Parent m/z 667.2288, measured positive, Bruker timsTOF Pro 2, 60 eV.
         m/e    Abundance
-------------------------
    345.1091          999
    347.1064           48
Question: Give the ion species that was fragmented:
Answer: [2M+Na]+
Question: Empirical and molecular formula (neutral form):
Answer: C15H19ClN4O2
